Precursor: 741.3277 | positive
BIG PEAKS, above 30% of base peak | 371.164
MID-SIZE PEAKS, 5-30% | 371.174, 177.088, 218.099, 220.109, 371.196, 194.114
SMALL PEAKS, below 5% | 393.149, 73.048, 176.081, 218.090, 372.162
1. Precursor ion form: [2M+H]+
2. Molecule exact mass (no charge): 370.1617
3. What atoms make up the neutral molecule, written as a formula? C17H21F3N4O2
4. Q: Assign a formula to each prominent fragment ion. 220.109 C11H14N3O2+
5. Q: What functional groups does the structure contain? amide, piperidine, pyrazole, pyrimidine, trifluoromethyl
6. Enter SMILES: Cc1nc2cc(O)nn2c(C)c1CCC(=O)N1CCC(C(F)(F)F)CC1
7. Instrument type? Bruker timsTOF Pro 2
8. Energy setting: 60 eV
